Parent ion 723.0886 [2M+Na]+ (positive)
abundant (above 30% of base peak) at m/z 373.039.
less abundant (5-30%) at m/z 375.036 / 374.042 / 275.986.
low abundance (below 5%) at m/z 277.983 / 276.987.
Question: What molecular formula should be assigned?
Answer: C16H15ClN2O3S
Question: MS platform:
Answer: Bruker timsTOF Pro 2
Question: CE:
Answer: stepped 20/40/60 eV
Question: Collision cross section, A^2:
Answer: 237.3
